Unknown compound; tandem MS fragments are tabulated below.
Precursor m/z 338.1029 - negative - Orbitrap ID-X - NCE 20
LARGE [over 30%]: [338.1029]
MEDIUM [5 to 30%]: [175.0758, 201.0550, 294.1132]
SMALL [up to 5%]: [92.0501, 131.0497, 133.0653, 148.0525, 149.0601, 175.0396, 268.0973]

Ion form [M-H]-; neutral M computed as 338.1029 + 1.0073 = 339.1102.
35 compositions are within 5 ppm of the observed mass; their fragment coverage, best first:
C9H15F2N7O5 -0.3 ppm, 100%
C14H18ClN5O3 +1.1 ppm, 100%
C19H17NO5 -1.5 ppm, 100%
C13H18N5O4P +1.6 ppm, 100%
C12H17N7O3S -3.5 ppm, 100%
Candidate C19H17NO5 preferred (-1.5 ppm, RDBE 12); candidates such as C9H15F2N7O5 achieve the same coverage only with more heteroatom kinds.
So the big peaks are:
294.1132 C18H16NO3-, loss of carbon dioxide (CO2)
268.0973 C16H14NO3-, loss of C3H2O2
201.0550 C12H9O3-, loss of C7H7NO2
175.0758 C11H11O2-, loss of C8H5NO3
Each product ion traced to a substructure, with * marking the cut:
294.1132 *c1ccc(NC(=O)C2CC2c2ccc3c(c2)OCCO3)cc1
201.0550 *C(=O)C1CC1c1ccc2c(c1)OCCO2
175.0758 *C1CC1c1ccc2c(c1)OCCO2
Hence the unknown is O=C(O)c1ccc(NC(=O)C2CC2c2ccc3c(c2)OCCO3)cc1, corresponding to C19H17NO5.
